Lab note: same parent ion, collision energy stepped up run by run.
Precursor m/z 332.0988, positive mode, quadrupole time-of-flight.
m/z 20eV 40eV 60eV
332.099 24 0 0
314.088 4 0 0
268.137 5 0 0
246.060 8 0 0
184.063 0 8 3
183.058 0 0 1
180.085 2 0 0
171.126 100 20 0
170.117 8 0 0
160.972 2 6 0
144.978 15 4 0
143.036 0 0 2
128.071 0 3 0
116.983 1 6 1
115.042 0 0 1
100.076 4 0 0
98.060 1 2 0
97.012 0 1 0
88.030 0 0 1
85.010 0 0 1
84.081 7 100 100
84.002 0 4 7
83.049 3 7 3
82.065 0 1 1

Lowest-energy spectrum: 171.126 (C9H17NO2+) on top. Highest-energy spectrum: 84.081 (C5H10N+) on top.
Which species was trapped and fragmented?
[M+H]+
Which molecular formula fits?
C14H21NO4S2
Annotated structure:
Cc1ccsc1S(=O)(=O)N1CC(C)(C)OC2(CCOC2)C1
What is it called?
7,7-dimethyl-9-[(3-methylthiophen-2-yl)sulfonyl]-2,6-dioxa-9-azaspiro[4.5]decane
